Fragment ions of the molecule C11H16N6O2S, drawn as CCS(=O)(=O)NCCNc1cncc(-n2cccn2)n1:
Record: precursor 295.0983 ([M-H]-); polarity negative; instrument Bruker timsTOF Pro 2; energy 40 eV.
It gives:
|m/z|abundance|Annotation|
|:-:|:-:|:-:|
|78.974|7|HNO2S-|
|79.982|26|H2NO2S-|
|92.026|8|C4H2N3-|
|108.013|33|C2H6NO2S-|
|133.052|24|C6H5N4-|
|145.051|5|C7H5N4-|
|160.063|100|C7H6N5-|
|203.106|33|C9H11N6-|
